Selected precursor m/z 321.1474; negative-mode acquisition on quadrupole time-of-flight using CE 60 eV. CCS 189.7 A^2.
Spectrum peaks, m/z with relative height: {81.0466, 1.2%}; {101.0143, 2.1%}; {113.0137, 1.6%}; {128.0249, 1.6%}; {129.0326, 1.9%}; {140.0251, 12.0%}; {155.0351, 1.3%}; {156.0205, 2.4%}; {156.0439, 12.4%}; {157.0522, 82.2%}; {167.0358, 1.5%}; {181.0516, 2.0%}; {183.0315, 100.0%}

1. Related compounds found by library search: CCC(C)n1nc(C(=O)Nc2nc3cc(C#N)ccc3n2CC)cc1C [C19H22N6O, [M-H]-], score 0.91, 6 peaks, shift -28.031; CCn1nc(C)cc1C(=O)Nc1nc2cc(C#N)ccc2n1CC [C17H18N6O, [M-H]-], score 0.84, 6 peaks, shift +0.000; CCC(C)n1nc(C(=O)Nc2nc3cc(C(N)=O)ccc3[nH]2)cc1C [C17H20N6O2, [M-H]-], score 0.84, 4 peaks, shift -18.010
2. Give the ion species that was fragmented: [M-H]-
3. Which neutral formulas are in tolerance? C14H27O6P (+0.5 ppm), C17H18N6O (+1.5 ppm), C9H22N8O3S (+3.5 ppm); 40 CHNOPSFCl formulas within 10 ppm
4. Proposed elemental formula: C17H18N6O
5. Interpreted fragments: 183.0315 C9H3N4O-; 157.0522 C8H5N4-; 140.0251 C8H2N3-
6. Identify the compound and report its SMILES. CCC(C)n1nc(C(=O)Nc2nc3cc(C#N)ccc3[nH]2)cc1C
